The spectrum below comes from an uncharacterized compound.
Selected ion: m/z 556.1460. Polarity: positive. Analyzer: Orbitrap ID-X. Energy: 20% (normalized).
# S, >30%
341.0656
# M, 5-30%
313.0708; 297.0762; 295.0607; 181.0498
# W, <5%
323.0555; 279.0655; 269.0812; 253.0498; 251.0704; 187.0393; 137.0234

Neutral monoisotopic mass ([M+NH4]+): 556.1460 - 18.0338 = 538.1122 Da
Within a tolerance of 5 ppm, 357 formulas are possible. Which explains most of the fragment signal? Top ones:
C26H20F2N4O5S -0.1 ppm, 100%
C18H16F2N10O8 +0.2 ppm, 100%
C28H26O7S2 +0.3 ppm, 100%
C27H22O12 +1.9 ppm, 100%
Parsimony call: C27H22O12 (+1.9 ppm, RDBE 17) beats C28H26O7S2, which covers the fragments equally but needs more heteroatom kinds.
Product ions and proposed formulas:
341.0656 C18H13O7+, loss of C9H13NO5
313.0708 C17H13O6+, loss of C10H13NO6
297.0762 C17H13O5+, loss of C10H13NO7
295.0607 C17H11O5+, loss of C10H15NO7
279.0655 C17H11O4+, loss of C10H15NO8
253.0498 C15H9O4+, loss of C12H17NO8
181.0498 C9H9O4+, loss of C18H17NO8
Annotated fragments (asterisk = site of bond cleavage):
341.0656 *C(=O)C=Cc1ccc(O)c2c1C(C(=O)O)C(c1ccc(O)c(O)c1)O2
313.0708 *C=Cc1ccc(O)c2c1C(C(=O)O)C(c1ccc(O)c(O)c1)O2
181.0498 *C(Cc1ccc(O)c(O)c1)C(=O)O
Which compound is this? Lithospermic acid, C27H22O12, SMILES O=C(C=Cc1ccc(O)c2c1C(C(=O)O)C(c1ccc(O)c(O)c1)O2)OC(Cc1ccc(O)c(O)c1)C(=O)O.
Where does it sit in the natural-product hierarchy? Shikimates and Phenylpropanoids; Lignans
